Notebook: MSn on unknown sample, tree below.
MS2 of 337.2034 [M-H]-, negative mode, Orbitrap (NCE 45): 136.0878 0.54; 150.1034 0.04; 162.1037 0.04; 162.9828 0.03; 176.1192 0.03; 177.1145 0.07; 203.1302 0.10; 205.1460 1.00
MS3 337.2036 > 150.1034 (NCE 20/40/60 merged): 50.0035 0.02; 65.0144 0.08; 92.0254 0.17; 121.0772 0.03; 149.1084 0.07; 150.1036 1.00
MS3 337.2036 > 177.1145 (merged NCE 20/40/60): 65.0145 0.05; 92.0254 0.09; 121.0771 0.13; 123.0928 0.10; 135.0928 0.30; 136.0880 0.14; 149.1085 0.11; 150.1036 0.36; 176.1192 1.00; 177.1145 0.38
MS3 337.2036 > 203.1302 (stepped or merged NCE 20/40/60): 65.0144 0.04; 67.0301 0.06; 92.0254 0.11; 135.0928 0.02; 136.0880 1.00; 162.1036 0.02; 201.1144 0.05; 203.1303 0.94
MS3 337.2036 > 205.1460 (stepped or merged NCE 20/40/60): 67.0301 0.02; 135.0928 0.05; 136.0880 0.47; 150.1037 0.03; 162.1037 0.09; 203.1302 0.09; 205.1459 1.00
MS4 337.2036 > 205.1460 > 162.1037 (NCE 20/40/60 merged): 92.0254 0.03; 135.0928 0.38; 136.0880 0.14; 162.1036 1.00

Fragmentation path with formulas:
C20H25N4O- -(C12H13NO)-> C8H12N3-
C20H25N4O- -(C11H12O)-> C9H13N4-
C20H25N4O- -(C9H10O)-> C11H15N4-
C20H25N4O- -(C9H8O)-> C11H17N4- -(C2H5N)-> C9H12N3-
1. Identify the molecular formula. C20H26N4O
2. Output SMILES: CC(C)c1nccc(NC2CCN(C(=O)CCc3ccccc3)C2)n1
